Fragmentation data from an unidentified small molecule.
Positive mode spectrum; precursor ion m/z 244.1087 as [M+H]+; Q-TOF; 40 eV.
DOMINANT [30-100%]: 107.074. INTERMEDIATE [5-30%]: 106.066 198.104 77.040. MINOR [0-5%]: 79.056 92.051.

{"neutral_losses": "CH2O2 (formic acid (or H2O + CO)) to 198.104", "formula": "C13H13N3O2", "groups": "carboxylic acid, aniline nitrogen, pyridine", "smiles": "Cc1cccc(CNc2cccc(C(=O)O)n2)n1"}
